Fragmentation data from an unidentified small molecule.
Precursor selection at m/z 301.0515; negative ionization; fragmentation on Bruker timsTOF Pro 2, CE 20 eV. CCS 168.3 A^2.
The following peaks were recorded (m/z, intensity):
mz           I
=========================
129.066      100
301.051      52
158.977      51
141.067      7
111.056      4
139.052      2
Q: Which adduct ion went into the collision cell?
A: [M-H]-
Q: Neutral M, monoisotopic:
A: 302.0589
Q: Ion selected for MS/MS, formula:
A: C13H15Cl2N2O2-
Q: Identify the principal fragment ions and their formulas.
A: 158.977 C7H5Cl2-; 141.067 C6H9N2O2-; 129.066 C5H9N2O2-; 111.056 C5H7N2O-
Q: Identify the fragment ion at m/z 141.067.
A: C6H9N2O2-
Q: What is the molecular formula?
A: C13H16Cl2N2O2
Q: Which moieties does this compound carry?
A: amide; alcohol; secondary amine; benzene ring; pyrrolidine; aryl chloride
Q: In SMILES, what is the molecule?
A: c1ccc(Cl)c(Cl)c1CCNC(=O)C1CC(O)CN1
